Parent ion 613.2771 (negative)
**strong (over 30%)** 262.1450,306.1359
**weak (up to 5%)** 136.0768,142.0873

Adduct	[2M-H]-
Formula	C16H21NO5
Fragments	306.1359 C16H20NO5-, 262.1450 C15H20NO3-, 136.0768 C8H10NO-
Rdbe	7
Groups	carboxylic acid, amide, methoxy, benzene ring
Smiles	COCc1cc(NC(=O)C2CCOC(C)C2)cc(C(=O)O)c1
Instrument	Bruker timsTOF Pro 2
Collision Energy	stepped 20/40/60 eV
Ccs	261.9
